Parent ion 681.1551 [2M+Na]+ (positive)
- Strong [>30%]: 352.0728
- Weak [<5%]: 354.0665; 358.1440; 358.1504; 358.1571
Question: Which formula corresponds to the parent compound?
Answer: C16H15N3O3S
Question: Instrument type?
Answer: Bruker timsTOF Pro 2
Question: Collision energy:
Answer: 20 eV
Question: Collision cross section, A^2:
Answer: 261.0
